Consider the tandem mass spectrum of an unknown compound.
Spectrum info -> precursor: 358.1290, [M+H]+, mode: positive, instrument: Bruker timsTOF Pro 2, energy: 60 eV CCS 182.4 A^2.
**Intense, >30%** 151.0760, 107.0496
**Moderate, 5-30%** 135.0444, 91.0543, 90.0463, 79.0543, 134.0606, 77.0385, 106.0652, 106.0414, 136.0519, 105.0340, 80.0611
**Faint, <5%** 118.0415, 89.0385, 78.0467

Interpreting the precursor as [M+H]+ gives M = 358.1290 - 1.0073, i.e. 357.1217 Da.
Elemental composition C19H19NO6 (+1.4 ppm, RDBE 11), picked from 74 formulas within 10 ppm.
With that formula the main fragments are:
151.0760 C9H11O2+, loss of C10H9NO4
135.0444 C8H7O2+, loss of C11H13NO4
134.0606 C8H8NO+, loss of C11H12O5
107.0496 C7H7O+, loss of C12H13NO5; hydroxybenzyl
91.0543 C7H7+, loss of C12H13NO6; benzyl/tropylium
90.0463 C7H6+, loss of C12H14NO6
79.0543 C6H7+, loss of C13H13NO6
Observed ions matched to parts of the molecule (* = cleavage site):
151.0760 *Cc1ccc(OC)c(OC)c1
135.0444 *c1ccc(OC)c(OC)c1
134.0606 *C1CN(*)c2ccccc2O1
79.0543 *c1ccccc1*
We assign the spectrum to 4-[2-(3,4-dimethoxyphenyl)acetyl]-3,4-dihydro-2H-1,4-benzoxazine-2-carboxylic acid, formula C19H19NO6, SMILES COc1ccc(CC(=O)N2CC(C(=O)O)Oc3ccccc32)cc1OC.
